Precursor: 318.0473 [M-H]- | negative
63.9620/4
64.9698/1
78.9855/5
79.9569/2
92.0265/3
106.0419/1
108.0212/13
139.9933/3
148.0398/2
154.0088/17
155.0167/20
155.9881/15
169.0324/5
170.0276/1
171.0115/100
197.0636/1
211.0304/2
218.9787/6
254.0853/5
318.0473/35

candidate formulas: C21H6FN3 (0.0 ppm), C12H17NO5S2 (-0.7 ppm), C9H15F2NO7S (+2.7 ppm); 33 CHNOPSFCl formulas within 5 ppm
formula: C12H17NO5S2
fragments: 218.9787 C7H7O4S2-, 155.0167 C7H7O2S-, 154.0088 C7H6O2S-, 78.9855 CH3O2S-, 63.9620 O2S-
groups: sulfone; alcohol; sulfonamide; benzene ring
smiles: CS(=O)(=O)c1ccc(S(=O)(=O)NC2(CO)CCC2)cc1
instrument: Orbitrap ID-X
collision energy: merged NCE 20/30/60
